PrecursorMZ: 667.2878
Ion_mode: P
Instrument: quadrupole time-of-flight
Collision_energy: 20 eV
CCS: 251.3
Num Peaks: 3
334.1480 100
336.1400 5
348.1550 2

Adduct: [2M+H]+
Neutral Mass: 333.1399
Formula: C18H23NO3S
Fragments: 334.1480 C18H24NO3S+
